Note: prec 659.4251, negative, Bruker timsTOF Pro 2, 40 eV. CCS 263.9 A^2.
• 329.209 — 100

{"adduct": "[2M-H]-", "formula": "C17H26N6O", "precursor_ion": "C34H51N12O2-"}
